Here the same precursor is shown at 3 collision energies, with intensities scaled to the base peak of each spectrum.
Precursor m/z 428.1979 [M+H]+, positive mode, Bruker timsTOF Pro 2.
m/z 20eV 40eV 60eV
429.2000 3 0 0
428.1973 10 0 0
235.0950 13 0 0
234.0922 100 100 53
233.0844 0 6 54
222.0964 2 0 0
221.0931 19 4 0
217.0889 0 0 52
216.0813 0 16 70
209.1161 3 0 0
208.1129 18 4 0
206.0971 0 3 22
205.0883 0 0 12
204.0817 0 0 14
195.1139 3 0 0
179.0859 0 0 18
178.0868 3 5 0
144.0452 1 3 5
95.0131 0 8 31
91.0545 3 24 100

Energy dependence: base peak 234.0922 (C16H12NO+) at low CE -> 91.0545 (C7H7+) at high CE.
{"formula": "C26H25N3O3", "name": "1-benzyl-N-[1-(furan-2-carbonyl)piperidin-4-yl]-1H-indole-2-carboxamide", "smiles": "c1ccc2cc(C(=O)NC3CCN(C(=O)c4ccco4)CC3)n(Cc3ccccc3)c2c1"}
